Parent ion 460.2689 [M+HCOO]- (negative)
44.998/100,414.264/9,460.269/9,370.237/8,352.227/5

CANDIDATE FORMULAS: C16H36F3N7S (+0.5 ppm), C19H38N5O3P (-1.3 ppm), C20H38ClN5O2 (-1.7 ppm), C17H38FN3O7 (+3.2 ppm), C25H37NO4 (-3.8 ppm); 19 CHNOPSFCl formulas within 5 ppm
FORMULA: C25H37NO4
FRAGMENTS: 414.264 C25H36NO4-, 370.237 C23H32NO3-, 352.227 C23H30NO2-
NEUTRAL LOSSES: CH2O2 (formic acid from the adduct) to 414.264
CLASS: Fatty Acyls / Eicosanoids
NAME: Bimatoprost
SMILES: CCNC(=O)CCCC=CCC1C(O)CC(O)C1C=CC(O)CCc1ccccc1
INSTRUMENT: Orbitrap ID-X
COLLISION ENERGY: NCE 15
